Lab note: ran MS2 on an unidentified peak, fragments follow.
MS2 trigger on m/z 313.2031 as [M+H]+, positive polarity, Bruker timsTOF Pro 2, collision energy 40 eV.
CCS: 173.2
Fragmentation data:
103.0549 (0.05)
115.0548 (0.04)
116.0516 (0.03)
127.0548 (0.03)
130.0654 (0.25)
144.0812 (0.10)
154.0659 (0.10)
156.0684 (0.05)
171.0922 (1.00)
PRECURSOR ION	C18H25N4O+
FORMULA	C18H24N4O
RDBE	9
SMILES	Cn1cc(CN(CC(N)=O)C2CCCC2)c(-c2ccccc2)n1
